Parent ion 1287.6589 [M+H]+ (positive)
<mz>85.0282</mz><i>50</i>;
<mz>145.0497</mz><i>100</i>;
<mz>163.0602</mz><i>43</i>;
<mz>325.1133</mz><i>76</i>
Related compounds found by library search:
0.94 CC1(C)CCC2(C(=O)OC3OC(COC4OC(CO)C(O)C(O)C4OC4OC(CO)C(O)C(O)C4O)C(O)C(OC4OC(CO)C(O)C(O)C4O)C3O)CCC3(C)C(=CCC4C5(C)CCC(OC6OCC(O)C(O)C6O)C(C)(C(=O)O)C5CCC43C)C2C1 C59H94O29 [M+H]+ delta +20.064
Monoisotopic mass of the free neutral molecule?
1286.6507
Formula:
C60H102O29
Name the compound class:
Lipids and lipid-like molecules > Steroids and steroid derivatives > Steroidal glycosides
Report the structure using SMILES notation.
CC(CCC(OC1OC(COC2OC(CO)C(O)C(O)C2O)C(O)C(O)C1OC1OC(CO)C(O)C(O)C1O)C(C)(C)O)C1CCC2(C)C3CC=C4C(CCC(OC5OC(COC6OC(CO)C(O)C(O)C6O)C(O)C(O)C5O)C4(C)C)C3(C)C(O)CC12C
Compound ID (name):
Mogroside V
Organism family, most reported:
Cucurbitaceae
Instrument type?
Orbitrap ID-X
CE:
20% (normalized)
